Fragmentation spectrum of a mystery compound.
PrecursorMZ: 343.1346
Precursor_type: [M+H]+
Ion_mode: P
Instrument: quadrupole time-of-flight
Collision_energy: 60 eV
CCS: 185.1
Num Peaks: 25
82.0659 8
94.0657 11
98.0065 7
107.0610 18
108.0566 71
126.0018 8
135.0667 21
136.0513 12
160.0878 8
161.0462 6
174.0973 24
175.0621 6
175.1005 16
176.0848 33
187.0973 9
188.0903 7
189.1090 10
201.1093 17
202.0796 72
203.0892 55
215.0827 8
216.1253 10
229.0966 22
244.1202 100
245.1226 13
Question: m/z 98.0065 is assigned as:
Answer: C4H4NS+
Question: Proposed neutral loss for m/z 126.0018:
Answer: C11H15N5
Question: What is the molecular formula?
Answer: C16H18N6OS
Question: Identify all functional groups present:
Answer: amide, imidazole, pyrazole
Question: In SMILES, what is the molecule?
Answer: Cc1cc(C(=O)Nc2c(-c3cnn(C)c3)nc3n2CCCC3)ns1
